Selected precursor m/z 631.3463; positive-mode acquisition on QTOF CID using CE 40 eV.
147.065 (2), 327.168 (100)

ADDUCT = [2M+Na]+
NEUTRAL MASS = 304.1787
FORMULA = C17H24N2O3
FRAGMENTS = 327.168 C17H24N2NaO3+
